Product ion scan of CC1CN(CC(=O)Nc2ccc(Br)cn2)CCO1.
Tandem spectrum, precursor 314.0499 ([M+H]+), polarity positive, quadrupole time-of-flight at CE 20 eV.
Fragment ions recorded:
# Peak m/z	RA
114.0923	1.00
212.9665	0.74
314.0507	0.48
102.0924	0.06
142.0878	0.05
Collision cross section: 164.9
